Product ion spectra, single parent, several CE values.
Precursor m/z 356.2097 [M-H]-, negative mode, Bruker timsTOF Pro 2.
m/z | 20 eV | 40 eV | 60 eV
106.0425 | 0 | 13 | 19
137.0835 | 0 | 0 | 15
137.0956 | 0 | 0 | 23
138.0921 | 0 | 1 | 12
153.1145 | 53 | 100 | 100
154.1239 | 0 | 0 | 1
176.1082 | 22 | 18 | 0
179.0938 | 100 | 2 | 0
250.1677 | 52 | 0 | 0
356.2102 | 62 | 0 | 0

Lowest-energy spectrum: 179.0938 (C8H11N4O-) on top. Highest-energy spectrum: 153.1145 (C7H13N4-) on top.
{"formula": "C19H27N5O2", "smiles": "CC1(C)CN(C(=O)NCc2n[nH]c(C(C)(C)C)n2)Cc2ccccc2O1"}
